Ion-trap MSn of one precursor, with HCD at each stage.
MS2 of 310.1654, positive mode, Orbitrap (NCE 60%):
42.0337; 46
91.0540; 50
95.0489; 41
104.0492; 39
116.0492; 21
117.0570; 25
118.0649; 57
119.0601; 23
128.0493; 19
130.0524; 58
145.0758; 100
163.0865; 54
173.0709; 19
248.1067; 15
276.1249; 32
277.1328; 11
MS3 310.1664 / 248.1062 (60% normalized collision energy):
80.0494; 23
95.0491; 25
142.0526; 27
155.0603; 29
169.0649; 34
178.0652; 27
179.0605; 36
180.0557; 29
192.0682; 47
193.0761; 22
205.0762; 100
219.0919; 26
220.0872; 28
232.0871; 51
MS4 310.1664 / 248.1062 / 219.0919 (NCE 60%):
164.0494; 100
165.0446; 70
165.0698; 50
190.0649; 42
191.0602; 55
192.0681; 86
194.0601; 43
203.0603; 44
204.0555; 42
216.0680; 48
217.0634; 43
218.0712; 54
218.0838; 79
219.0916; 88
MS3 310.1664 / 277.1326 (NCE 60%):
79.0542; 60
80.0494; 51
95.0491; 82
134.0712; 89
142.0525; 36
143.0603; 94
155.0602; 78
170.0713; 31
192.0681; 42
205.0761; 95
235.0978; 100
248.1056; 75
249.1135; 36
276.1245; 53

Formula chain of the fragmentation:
C17H20N5O+, minus CH5O gives C16H15N5+
ADDUCT	[M+H]+
FORMULA	C17H19N5O
SMILES	Cc1c(NC(=O)c2cc(C#N)cc(N(C)C)c2)n[nH]c1C1CC1
